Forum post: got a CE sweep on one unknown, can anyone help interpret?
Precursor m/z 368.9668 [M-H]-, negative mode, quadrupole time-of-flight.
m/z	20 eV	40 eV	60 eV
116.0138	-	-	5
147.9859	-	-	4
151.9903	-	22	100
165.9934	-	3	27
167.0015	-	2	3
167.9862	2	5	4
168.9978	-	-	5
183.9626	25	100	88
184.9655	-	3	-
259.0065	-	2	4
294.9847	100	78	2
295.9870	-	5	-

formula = C15H9Cl2FN2O2S
smiles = n1c(SCC(=O)Nc2ccc(F)cc2Cl)oc2ccc(Cl)cc12
